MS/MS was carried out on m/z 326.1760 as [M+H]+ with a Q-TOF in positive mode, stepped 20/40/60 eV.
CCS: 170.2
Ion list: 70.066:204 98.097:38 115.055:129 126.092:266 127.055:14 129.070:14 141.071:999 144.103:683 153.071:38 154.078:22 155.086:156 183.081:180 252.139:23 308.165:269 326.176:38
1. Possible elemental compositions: C14H29Cl2N3O (-0.1 ppm), C20H23NO3 (+2.9 ppm), C10H21F6N5 (-4.3 ppm), C13H28FN3OS2 (+9.0 ppm), C10H27N7OS2 (-9.6 ppm); 28 CHNOPSFCl formulas within 10 ppm
2. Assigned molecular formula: C20H23NO3
3. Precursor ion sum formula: C20H24NO3+
4. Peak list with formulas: 308.165 C20H22NO2+; 144.103 C7H14NO2+; 141.071 C11H9+
5. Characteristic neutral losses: H2O (water) to 308.165
6. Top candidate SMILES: C(=O)(O)C(C)CN(C(=O)CCc1ccc2ccccc2c1)C1CC1
